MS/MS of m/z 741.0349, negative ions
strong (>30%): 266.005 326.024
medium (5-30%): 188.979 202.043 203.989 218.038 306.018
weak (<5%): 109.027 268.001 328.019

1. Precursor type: [2M-H]-
2. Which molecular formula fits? C13H13ClF3NO4S
3. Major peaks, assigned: 203.989 C7H7ClNO2S-
4. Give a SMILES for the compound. Cc1ccc(Cl)cc1S(=O)(=O)N1CCC(C(=O)O)(C(F)(F)F)C1
5. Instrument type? Bruker timsTOF Pro 2
6. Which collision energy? 60 eV
7. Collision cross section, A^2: 234.4
